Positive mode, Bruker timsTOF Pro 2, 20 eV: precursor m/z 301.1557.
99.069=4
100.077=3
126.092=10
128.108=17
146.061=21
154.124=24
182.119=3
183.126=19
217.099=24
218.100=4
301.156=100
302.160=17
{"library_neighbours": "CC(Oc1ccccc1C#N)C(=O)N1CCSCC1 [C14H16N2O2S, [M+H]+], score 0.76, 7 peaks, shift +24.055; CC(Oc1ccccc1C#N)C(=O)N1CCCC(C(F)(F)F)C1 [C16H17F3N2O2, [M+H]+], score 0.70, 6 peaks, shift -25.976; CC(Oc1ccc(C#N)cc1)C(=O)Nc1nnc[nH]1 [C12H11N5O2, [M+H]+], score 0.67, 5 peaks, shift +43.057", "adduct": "[M+H]+", "candidate_formulas": "C14H21FN2O4 (-0.4 ppm), C10H20N8OS (+1.2 ppm), C16H25ClO3 (-2.7 ppm), C17H20N2O3 (+3.4 ppm), C12H18F2N6O (-8.6 ppm); 32 CHNOPSFCl formulas within 10 ppm", "formula": "C17H20N2O3", "diagnostic_ions": "100.077 = methylene-morpholinium", "rdbe": "9", "groups": "amide; nitrile; benzene ring; morpholine", "smiles": "CC(Oc1ccccc1C#N)C(=O)N1CCOC2CCCC21"}
